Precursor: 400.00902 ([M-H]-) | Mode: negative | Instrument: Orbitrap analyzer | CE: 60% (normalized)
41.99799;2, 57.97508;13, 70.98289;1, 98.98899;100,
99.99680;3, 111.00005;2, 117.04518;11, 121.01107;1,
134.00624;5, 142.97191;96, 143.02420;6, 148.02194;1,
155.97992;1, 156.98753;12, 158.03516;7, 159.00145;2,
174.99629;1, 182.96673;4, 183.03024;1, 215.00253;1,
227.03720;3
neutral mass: 401.0172
candidate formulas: C10H15ClF3NO8S (+1.0 ppm), C17H12ClN5OS2 (-2.2 ppm), C16H11Cl2F6N (-2.4 ppm), C11H17Cl2F4N3S2 (-3.5 ppm), C10H9F6NO9 (-4.6 ppm); 108 CHNOPSFCl formulas within 5 ppm
formula: C17H12ClN5OS2
rdbe: 14
smiles: O=C(CSc1ccc(Cl)cc1)Nc1ccc(-c2nn3cnnc3s2)cc1
